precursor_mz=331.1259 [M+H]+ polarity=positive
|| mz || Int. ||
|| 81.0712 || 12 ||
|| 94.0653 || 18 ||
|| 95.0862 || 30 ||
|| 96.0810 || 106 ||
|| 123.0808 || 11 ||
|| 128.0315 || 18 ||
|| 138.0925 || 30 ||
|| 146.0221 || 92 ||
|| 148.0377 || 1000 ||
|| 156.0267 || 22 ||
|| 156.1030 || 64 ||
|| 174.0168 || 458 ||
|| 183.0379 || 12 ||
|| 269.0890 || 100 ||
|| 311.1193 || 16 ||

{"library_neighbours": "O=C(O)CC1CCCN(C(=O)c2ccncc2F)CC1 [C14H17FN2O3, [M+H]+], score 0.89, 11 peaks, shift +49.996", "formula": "C15H17F3N2O3", "fragments": "269.0890 C13H12F3N2O+, 174.0168 C7H3F3NO+, 156.1030 C8H14NO2+, 148.0377 C6H5F3N+, 146.0221 C6H3F3N+, 96.0810 C6H10N+, 95.0862 C7H11+", "name": "3-{1-[3-(trifluoromethyl)pyridine-4-carbonyl]piperidin-3-yl}propanoic acid", "smiles": "O=C(O)CCC1CCCN(C(=O)c2ccncc2C(F)(F)F)C1", "instrument": "Bruker timsTOF Pro 2", "collision_energy": "40 eV", "ccs": "168.5"}
